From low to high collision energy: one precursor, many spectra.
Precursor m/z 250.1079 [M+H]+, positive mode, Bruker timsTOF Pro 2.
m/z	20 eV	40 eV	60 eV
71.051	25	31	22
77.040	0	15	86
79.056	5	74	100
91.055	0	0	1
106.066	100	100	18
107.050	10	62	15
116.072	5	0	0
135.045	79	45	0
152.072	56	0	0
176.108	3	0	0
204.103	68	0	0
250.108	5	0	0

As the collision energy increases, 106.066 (C7H8N+) gives way to 79.056 (C6H7+) as the dominant ion.
- Which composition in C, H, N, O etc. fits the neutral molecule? C13H15NO4
- Structure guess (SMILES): O=C(NC(C(=O)O)c1ccccc1)C1CCCO1
- So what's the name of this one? (2S)-2-[(oxolan-2-yl)formamido]-2-phenylacetic acid
